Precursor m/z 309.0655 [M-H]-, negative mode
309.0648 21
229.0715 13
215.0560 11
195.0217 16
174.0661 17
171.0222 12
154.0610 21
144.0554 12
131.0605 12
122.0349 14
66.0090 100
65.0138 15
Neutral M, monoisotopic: 310.0736
What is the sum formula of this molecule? C12H14N4O4S
Can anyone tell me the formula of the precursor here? C12H13N4O4S-
Key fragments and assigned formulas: 171.0222 C6H7N2O2S-; 154.0610 C6H8N3O2-; 122.0349 C5H4N3O-
Present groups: methoxy; aniline nitrogen; sulfonamide; benzene ring; pyrimidine
What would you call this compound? sulfadimethoxine
Structure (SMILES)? COc1cc(NS(=O)(=O)c2ccc(N)cc2)nc(OC)n1
Which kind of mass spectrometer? Orbitrap ID-X
Collision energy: NCE 45
